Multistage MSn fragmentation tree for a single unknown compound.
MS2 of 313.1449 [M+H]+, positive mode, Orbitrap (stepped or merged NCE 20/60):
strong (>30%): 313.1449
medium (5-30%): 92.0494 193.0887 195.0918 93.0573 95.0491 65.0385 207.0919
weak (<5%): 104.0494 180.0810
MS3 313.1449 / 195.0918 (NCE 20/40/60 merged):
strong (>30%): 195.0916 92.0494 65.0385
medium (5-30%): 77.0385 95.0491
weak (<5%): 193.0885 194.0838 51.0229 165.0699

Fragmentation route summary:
C20H17N4+, minus C7H6N2 gives C13H11N2+
- Identify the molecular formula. C20H16N4
- Resolved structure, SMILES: c1ccccc1N1C2=NN(c3ccccc3)C1N2c1ccccc1
